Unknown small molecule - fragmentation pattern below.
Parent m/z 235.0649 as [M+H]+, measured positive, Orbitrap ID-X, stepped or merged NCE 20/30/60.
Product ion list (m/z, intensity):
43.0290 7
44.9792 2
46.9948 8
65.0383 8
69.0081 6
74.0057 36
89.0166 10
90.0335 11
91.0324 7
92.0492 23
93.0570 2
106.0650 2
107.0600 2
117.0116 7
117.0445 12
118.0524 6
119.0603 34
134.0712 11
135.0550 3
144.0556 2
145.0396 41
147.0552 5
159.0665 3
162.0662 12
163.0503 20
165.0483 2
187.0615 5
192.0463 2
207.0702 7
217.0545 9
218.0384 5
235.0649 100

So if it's [M+H]+, the molecule itself is 235.0649 - 1.0073 = 234.0576 Da.
Tolerance 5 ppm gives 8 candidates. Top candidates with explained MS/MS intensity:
C10H10N4OS +0.4 ppm, 94%
C9H12ClFN2O2 +2.1 ppm, 24%
C8H12FN2O3P +2.8 ppm, 36%
C7H11FN4O2S -4.5 ppm, 60%
Peak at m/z 159.0665: consistent with C8H7N4+ from C10H10N4OS, impossible for C7H11FN4O2S.
Taking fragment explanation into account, C10H10N4OS ranks highest (+0.4 ppm; RDBE 8).
Fragment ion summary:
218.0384 C10H8N3OS+, loss of ammonia (H3N)
217.0545 C10H9N4S+, loss of water (H2O)
207.0702 C9H11N4S+, loss of carbon monoxide (CO)
187.0615 C9H7N4O+, loss of methanethiol (CH4S)
92.0492 C6H6N+, loss of C4H5N3OS
90.0335 C6H4N+, loss of C4H7N3OS
46.9948 CH3S+, loss of C9H8N4O
Cleavage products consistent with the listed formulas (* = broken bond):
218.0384 *c1ccccc1-c1n[nH]c(SC)nc1=O
187.0615 *c1nc(=O)c(-c2ccccc2N)n[nH]1
92.0492 *c1ccccc1N
90.0335 *c1ccccc1N
The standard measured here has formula C10H10N4OS and structure CSc1nc(=O)c(-c2ccccc2N)n[nH]1.
